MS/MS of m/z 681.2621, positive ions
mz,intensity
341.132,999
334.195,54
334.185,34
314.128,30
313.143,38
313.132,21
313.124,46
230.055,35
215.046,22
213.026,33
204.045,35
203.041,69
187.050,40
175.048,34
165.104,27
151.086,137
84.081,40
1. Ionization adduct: [2M+H]+
2. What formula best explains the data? C14H15F3N6O
3. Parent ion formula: C28H31F6N12O2+
4. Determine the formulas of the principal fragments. 84.081 C5H10N+
5. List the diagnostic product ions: 84.081 = tetrahydropyridinium (piperidine type)
6. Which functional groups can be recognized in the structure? amide; primary amine; pyridine; piperidine; trifluoromethyl
7. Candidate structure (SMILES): FC(F)(F)c1ccc(-n2cc(C(=O)N3CCCC(N)C3)nn2)nc1
8. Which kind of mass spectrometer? Bruker timsTOF Pro 2
9. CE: stepped 20/40/60 eV
10. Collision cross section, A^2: 242.4
